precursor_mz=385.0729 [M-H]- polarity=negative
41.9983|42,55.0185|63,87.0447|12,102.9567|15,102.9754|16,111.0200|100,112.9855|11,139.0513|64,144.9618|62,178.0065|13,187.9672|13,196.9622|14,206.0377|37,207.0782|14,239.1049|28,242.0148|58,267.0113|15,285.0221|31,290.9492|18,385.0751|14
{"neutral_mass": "386.0800", "candidate_formulas": "C16H11F5N4O2 (-0.1 ppm), C17H20Cl2N2O4 (+0.4 ppm), C15H12FN8O2P (-0.8 ppm), C9H11F5N10S (-1.9 ppm), C10H16F2N6O6S (-4.7 ppm); 96 CHNOPSFCl formulas within 5 ppm", "formula": "C17H20Cl2N2O4", "diagnostic_ions": "41.9983 = cyanate", "smiles": "COC(=O)C(C)CNC(=O)C1CCCN1C(=O)c1cc(Cl)cc(Cl)c1", "name": "methyl 3-{[1-(3,5-dichlorobenzoyl)pyrrolidin-2-yl]formamido}-2-methylpropanoate", "instrument": "Orbitrap ID-X, MSn scans merged into one pseudo-MS2", "collision_energy": "NCE 20/30/40/60 merged"}
